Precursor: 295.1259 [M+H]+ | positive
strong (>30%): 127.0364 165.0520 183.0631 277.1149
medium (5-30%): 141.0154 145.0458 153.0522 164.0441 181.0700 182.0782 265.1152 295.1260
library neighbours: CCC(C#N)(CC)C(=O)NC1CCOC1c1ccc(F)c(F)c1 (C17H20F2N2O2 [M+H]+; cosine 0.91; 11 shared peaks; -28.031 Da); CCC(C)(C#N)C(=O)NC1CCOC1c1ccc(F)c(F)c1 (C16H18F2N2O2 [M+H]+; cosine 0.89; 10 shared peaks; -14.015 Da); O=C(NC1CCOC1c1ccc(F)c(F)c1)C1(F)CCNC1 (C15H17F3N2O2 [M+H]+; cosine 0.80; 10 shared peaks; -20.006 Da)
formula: C15H16F2N2O2
fragments: 277.1149 C15H15F2N2O+, 265.1152 C14H15F2N2O+, 183.0631 C10H9F2O+, 165.0520 C10H7F2+, 127.0364 C7H5F2+
neutral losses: H2O (water) to 277.1149, CH2O (formaldehyde) to 265.1152
smiles: CC(C)(C#N)C(=O)NC1CCOC1c1ccc(F)c(F)c1
name: rac-2-cyano-N-[(2R,3S)-2-(3,4-difluorophenyl)oxolan-3-yl]-2,2-dimethylacetamide
instrument: Bruker timsTOF Pro 2
collision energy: 20/40/60 eV combined
ccs: 168.3
